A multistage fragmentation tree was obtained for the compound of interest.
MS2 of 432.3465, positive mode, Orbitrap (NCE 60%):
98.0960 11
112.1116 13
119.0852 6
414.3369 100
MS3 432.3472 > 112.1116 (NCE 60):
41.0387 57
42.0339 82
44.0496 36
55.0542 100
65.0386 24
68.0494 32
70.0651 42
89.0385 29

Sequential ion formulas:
C27H46NO3+ -(C20H32O3)-> C7H14N+
Question: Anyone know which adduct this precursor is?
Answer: [M+H]+
Question: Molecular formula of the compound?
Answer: C27H45NO3
Question: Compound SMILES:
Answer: CC1CCC2N(C1)CC1C3CC4C(CC(O)C5CC(O)CCC54C)C3CCC1C2(C)O
Question: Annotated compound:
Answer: Peimine
